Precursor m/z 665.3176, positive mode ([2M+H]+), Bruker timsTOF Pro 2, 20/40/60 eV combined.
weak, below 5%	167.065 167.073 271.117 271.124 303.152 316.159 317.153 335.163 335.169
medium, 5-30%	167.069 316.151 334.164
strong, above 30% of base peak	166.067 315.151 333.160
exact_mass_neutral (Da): 332.1536. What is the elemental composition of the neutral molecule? C18H21FN2O3. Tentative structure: CCOc1ccc(NC(=O)c2ccc(N(C)C)cc2F)cc1CO.
